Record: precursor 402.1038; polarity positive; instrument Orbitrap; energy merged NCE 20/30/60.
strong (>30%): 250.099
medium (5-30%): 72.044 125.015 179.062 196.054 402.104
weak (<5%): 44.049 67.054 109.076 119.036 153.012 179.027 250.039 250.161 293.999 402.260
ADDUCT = [M+H]+
FORMULA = C20H20ClN3O2S
SMILES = O=C(NCCn1cnc2ccsc2c1=O)C1(c2ccc(Cl)cc2)CCCC1
